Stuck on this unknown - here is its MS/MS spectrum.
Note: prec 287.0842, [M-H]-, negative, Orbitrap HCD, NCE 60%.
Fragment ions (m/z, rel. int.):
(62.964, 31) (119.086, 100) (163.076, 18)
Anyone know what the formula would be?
C16H17O3P
Any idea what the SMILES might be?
Cc1cc(C)c(C(=O)P(=O)(O)c2ccccc2)c(C)c1
